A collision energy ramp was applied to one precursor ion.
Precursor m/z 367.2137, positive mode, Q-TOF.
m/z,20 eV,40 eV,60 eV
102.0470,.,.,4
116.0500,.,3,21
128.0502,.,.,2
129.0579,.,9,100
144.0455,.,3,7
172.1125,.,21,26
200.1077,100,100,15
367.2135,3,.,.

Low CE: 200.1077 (C13H14NO+) most intense. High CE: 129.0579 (C9H7N+) most intense.
{"adduct": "[M+H]+", "formula": "C21H26N4O2", "smiles": "Cc1nc(C2CCCCN2C(=O)c2cccc3c2ccn3CC(C)C)no1"}
